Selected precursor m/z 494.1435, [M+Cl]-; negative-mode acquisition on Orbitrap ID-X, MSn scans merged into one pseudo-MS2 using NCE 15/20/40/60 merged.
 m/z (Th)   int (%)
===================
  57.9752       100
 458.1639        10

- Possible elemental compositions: C22H26FN5O3S (+0.1 ppm), C19H33ClF2NO5P (-2.6 ppm), C16H28ClF6N3O3 (+3.8 ppm); 107 CHNOPSFCl formulas within 5 ppm
- Based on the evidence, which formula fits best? C22H26FN5O3S
- Classification: Benzene and substituted derivatives / Anilides
- Which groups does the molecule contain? amide, benzene ring, piperidine, aryl fluoride
- Structure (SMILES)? CC1CCN(C(=O)C2CCCN(C(=O)c3nnc(C(=O)Nc4ccc(F)cc4)s3)C2)CC1
